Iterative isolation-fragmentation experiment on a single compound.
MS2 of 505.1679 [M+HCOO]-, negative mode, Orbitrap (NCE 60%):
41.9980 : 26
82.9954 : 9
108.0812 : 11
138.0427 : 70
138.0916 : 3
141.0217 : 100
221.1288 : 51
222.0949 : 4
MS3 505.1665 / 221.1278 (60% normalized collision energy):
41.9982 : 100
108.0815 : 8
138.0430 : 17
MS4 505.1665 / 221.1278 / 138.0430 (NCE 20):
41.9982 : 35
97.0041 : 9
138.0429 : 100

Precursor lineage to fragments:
C24H30ClN4O4S-, minus C12H13ClN2O2S gives C12H17N2O2-, minus C6H11 gives C6H6N2O2-
1. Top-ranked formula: C23H29ClN4O2S
2. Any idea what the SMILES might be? Cc1ncc(Cl)cc1NCc1ccc(C(=O)NC(CC2CCCC2)C(=O)NC2CC2)s1
